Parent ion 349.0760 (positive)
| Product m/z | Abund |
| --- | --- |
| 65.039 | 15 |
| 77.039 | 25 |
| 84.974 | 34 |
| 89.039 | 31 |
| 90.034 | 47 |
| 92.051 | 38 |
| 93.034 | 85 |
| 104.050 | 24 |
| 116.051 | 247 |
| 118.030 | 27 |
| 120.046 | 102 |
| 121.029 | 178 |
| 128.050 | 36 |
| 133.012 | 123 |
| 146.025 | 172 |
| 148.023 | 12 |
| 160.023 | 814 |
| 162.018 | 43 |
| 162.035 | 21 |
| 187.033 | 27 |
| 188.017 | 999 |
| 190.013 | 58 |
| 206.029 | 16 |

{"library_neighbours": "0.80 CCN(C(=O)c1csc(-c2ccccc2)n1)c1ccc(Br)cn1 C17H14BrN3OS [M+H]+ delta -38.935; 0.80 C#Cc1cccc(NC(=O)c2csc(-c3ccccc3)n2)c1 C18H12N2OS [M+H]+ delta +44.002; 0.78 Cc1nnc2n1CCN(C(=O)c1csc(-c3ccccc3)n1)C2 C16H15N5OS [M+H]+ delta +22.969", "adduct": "[M+H]+", "candidate_formulas": "C15H13FN4O3S (-1.5 ppm), C18H12N4O2S (+1.8 ppm), C16H17N2O3PS (-2.9 ppm), C12H14F2N4O4S (-4.8 ppm); 118 CHNOPSFCl formulas within 10 ppm", "formula": "C18H12N4O2S", "precursor_ion": "C18H13N4O2S+", "groups": "amide; benzene ring; thiazole", "smiles": "c1ccccc1-c1nc(C(=O)Nc2ccc(-c3nnco3)cc2)cs1", "instrument": "Bruker timsTOF Pro 2", "collision_energy": "60 eV", "ccs": "189.2"}
